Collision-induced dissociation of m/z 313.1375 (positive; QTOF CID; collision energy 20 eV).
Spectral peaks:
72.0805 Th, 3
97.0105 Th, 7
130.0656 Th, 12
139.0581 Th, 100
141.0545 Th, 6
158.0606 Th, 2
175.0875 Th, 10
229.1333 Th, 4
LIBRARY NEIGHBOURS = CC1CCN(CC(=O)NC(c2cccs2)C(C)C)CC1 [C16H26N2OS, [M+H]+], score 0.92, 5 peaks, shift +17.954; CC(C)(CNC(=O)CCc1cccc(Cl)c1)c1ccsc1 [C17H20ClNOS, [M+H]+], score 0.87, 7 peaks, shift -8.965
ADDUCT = [M+H]+
CANDIDATE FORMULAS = C10H22ClFN6S (+1.0 ppm), C18H20N2OS (+1.9 ppm), C15H18F2N2O3 (+5.4 ppm), C14H20N2O6 (-6.1 ppm), C19H21O2P (+7.4 ppm); 42 CHNOPSFCl formulas within 10 ppm
FORMULA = C18H20N2OS
PRECURSOR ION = C18H21N2OS+
SMILES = CC(C)C(NC(=O)Cc1c[nH]c2ccccc12)c1cccs1
